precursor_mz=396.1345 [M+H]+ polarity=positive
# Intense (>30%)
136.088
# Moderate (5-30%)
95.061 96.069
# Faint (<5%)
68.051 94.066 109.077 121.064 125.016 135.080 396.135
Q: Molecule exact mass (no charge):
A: 395.1261
Q: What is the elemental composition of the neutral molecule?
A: C19H18ClN7O
Q: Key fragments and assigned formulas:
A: 136.088 C7H10N3+
Q: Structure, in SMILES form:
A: c1cc(Cl)ccc1Cn1ncc2c(=O)n(Cc3nc(C4CC4)nn3C)cnc21
Q: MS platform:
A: Bruker timsTOF Pro 2
Q: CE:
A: 40 eV
Q: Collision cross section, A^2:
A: 201.4
